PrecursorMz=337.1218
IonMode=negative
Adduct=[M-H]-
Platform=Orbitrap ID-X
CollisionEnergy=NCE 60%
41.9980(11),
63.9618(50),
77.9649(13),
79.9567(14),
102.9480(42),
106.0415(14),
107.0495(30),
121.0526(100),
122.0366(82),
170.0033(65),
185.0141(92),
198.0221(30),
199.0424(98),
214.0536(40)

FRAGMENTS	199.0424 C9H11O3S-; 185.0141 C7H7NO3S-; 121.0526 C7H7NO-
FORMULA	C16H22N2O4S
RDBE	7
SMILES	CCOc1ccc(S(=O)(=O)NCC(O)c2cccn2C)cc1C
